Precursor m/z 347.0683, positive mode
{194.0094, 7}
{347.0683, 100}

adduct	[M+H]+
neutral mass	346.0610
candidate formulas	C17H15FN2OS2 (+0.1 ppm), C17H7FN6O2 (-1.2 ppm), C12H16ClN4O4P (+3.6 ppm); 62 CHNOPSFCl formulas within 5 ppm
formula	C17H15FN2OS2
rdbe	11
smiles	Cc1nc(-c2cccs2)sc1CNC(=O)Cc1ccccc1F
instrument	Orbitrap ID-X
collision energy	NCE 20%
